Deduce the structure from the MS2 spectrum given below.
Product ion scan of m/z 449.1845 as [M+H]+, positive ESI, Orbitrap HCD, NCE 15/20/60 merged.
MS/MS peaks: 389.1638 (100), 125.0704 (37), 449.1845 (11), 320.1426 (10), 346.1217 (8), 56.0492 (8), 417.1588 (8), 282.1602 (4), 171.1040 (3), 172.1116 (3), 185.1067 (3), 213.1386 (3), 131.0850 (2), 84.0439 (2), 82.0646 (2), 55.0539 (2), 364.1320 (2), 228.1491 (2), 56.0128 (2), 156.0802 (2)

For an [M+H]+ ion, the uncharged species has mass 449.1845 - 1.0073 = 448.1772 Da.
105 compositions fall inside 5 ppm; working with C21H28N4O5S (-1.8 ppm; RDBE 10).
Reading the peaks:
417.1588 C20H25N4O4S+, loss of methanol (CH4O)
389.1638 C19H25N4O3S+, loss of C2H4O2
346.1217 C17H20N3O3S+, loss of C4H9NO2
320.1426 C16H22N3O2S+, loss of C5H7NO3
282.1602 C17H20N3O+, loss of C4H9NO4S
125.0704 C6H9N2O+, loss of C15H20N2O4S
56.0492 C3H6N+, loss of C18H23N3O5S
Annotated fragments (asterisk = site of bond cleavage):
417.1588 *C(=O)C(C)NC(=O)N1CCCN(C2=NS(=O)(=O)C(c3ccc(C)cc3)=C2C)CC1
389.1638 *C(C)NC(=O)N1CCCN(C2=NS(=O)(=O)C(c3ccc(C)cc3)=C2C)CC1
346.1217 *C(=O)N1CCCN(C2=NS(=O)(=O)C(c3ccc(C)cc3)=C2C)CC1
320.1426 *N1CCCN(C2=NS(=O)(=O)C(c3ccc(C)cc3)=C2C)CC1
Answer: METHYL N-({4-[4-METHYL-5-(4-METHYLPHENYL)-1,1-DIOXIDO-3-ISOTHIAZOLYL]-1,4-DIAZEPAN-1-YL}CARBONYL)ALANINATE; C21H28N4O5S; COC(=O)C(C)NC(=O)N1CCCN(C2=NS(=O)(=O)C(c3ccc(C)cc3)=C2C)CC1
Positional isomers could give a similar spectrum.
